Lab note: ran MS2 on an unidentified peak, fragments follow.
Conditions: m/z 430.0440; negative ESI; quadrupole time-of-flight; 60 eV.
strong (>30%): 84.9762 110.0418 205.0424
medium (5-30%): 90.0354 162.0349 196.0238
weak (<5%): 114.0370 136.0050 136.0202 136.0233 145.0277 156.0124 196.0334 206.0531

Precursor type [M-H]-; M(neutral) = 430.0440 + 1.0073 = 431.0513 Da.
Taking C20H15ClFN3O3S from the 292 candidates at 10 ppm (+1.4 ppm error, RDBE 14).
Product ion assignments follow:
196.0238 C9H7FNOS-, loss of C11H7ClN2O2
110.0418 C6H5FN-, loss of C14H9ClN2O3S
90.0354 C6H4N-, loss of C14H10ClFN2O3S
Likely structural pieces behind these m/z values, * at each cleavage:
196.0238 *SCC(*)C(=O)Nc1cccc(F)c1
110.0418 *Nc1cccc(F)c1
90.0354 *Nc1cccc(*)c1
Here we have 3-[3-(3-chlorophenyl)-1,2-oxazole-5-carbonyl]-N-(3-fluorophenyl)-1,3-thiazolidine-4-carboxamide, C20H15ClFN3O3S, whose SMILES is C(=O)(Nc1cccc(F)c1)C1CSCN1C(=O)c1cc(-c2cccc(Cl)c2)no1.
